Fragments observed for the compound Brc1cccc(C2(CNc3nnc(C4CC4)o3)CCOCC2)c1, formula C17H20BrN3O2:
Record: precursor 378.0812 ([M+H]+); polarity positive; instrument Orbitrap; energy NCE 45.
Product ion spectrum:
strong (>30%): 109.039 [C5H5N2O+] 126.066 [C5H8N3O+] 156.093 [C12H12+] 168.965 [C7H6Br+]
medium (5-30%): 53.038 [C4H5+] 67.054 [C5H7+] 83.060 [C4H7N2+] 95.060 110.071 [C5H8N3+] 129.070 [C10H9+] 130.077 [C10H10+] 138.066 [C6H8N3O+] 141.070 [C11H9+] 143.085 [C11H11+] 144.093 [C11H12+]
